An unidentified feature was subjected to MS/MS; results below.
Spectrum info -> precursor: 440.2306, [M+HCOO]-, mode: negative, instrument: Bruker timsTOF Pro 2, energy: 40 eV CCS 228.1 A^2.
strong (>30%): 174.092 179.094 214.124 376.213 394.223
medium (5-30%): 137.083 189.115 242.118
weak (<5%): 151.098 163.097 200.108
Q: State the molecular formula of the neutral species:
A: C22H29N5O2
Q: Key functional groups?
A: amide, alcohol, aniline nitrogen, benzene ring, pyrrolidine, pyrimidine
Q: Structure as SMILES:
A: c1(N(C)C)cc(N2CC(O)CC2CNC(=O)c2ccc3c(c2)CCCC3)ncn1
